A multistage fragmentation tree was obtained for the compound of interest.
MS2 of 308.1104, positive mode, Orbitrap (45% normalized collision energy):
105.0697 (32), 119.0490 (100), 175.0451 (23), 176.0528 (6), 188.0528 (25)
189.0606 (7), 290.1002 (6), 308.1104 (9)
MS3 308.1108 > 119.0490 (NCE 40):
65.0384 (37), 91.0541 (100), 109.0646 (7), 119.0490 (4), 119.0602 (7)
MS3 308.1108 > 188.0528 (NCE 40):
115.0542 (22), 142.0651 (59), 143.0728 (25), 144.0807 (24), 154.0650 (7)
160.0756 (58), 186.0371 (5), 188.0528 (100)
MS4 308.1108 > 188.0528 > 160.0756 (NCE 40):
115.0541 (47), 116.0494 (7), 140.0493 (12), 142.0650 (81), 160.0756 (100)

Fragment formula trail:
C19H18NOS+ -(C11H11NS)-> C8H7O+
C19H18NOS+ -(C8H8O)-> C11H10NS+
- What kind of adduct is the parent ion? [M+H]+
- Which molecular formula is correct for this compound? C19H17NOS
- Please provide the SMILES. Cc1ccc(C(=O)CSc2cc(C)c3ccccc3n2)cc1
- Assigned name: 1-(4-methylphenyl)-2-[(4-methyl-2-quinolinyl)sulfanyl]ethanone
